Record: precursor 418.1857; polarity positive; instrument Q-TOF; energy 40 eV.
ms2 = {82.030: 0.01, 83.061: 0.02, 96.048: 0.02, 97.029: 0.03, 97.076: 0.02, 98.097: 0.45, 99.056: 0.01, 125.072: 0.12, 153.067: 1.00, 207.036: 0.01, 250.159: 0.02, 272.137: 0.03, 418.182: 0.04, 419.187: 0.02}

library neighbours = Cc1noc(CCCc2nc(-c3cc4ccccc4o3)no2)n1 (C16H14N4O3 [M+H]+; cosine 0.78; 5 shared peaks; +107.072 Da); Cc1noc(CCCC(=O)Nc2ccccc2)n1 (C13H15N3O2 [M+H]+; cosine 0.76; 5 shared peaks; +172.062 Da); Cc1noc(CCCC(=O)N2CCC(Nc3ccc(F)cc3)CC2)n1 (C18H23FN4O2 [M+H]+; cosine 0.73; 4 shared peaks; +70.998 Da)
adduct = [M+Na]+
formula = C21H25N5O3
precursor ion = C21H25N5NaO3+
smiles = Cc1noc(CCCC(=O)N2CCCCCC2c2noc(-c3ccccc3)n2)n1
